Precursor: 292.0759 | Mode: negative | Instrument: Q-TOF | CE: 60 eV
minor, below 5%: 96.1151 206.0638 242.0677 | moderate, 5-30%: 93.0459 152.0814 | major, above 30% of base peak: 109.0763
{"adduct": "[M-H]-", "candidate_formulas": "C13H15N3O3S (-0.8 ppm), C13H12F5NO (-2.5 ppm), C13H13ClFN5 (-4.0 ppm), C6H18ClFN5O3P (+4.1 ppm), C13H18ClF2NS (+5.2 ppm); 43 CHNOPSFCl formulas within 10 ppm", "formula": "C13H15N3O3S", "precursor_ion": "C13H14N3O3S-", "fragments": "152.0814 C7H10N3O-; 109.0763 C6H9N2-; 93.0459 C5H5N2-", "name": "5-{[(3-propyl-1H-pyrazol-5-yl)formamido]methyl}thiophene-2-carboxylic acid", "smiles": "CCCc1cc(C(=O)NCc2ccc(C(=O)O)s2)[nH]n1"}
